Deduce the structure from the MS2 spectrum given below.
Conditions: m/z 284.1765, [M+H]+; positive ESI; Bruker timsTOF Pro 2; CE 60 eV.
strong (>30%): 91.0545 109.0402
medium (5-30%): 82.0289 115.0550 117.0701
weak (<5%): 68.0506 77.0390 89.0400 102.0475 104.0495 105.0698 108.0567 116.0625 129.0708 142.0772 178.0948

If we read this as [M+H]+, the neutral should be 284.1765 - 1.0073 = 283.1692 Da.
14 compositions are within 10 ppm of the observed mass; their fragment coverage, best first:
C17H21N3O +2.7 ppm, 97%
C14H22FN3O2 -1.3 ppm, 85%
C14H25N3OS -9.2 ppm, 84%
C9H23ClFN7 +1.7 ppm, 55%
Most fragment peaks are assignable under C17H21N3O, so it is kept (+2.7 ppm, RDBE 9).
Fragment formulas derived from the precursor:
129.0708 C10H9+, loss of C7H13N3O
117.0701 C9H9+, loss of C8H13N3O
115.0550 C9H7+, loss of C8H15N3O
109.0402 C5H5N2O+, loss of C12H17N
91.0545 C7H7+, loss of C10H15N3O; benzyl/tropylium
82.0289 C4H4NO+, loss of C13H18N2
The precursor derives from 3-methyl-1-(5-methyl-1H-pyrazole-4-carbonyl)-4-phenylpiperidine (C17H21N3O), SMILES Cc1[nH]ncc1C(=O)N1CCC(c2ccccc2)C(C)C1.
Stereochemistry: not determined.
